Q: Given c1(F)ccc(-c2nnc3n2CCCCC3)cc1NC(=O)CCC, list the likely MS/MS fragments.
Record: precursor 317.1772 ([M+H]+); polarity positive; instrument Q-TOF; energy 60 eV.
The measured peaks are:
intense (above 30% of base peak): 137.0516 192.0813 205.0895
moderate (5-30%): 110.0410 136.0439 151.0547 152.0627 163.0674 191.0736 207.0940 231.1051 247.1355
faint (below 5%): 125.0515 187.0872 204.0814 219.1043 242.1173 246.1276 262.1231 275.1302
Collision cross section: 179.0
